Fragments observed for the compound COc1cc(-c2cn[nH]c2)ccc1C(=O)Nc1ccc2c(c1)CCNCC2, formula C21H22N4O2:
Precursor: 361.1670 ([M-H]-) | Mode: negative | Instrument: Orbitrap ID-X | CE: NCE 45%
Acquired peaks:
strong (>30%): 158.0478 185.0346 345.1338 346.1415 361.1653
medium (5-30%): 130.0530 173.0712
weak (<5%): 183.0190
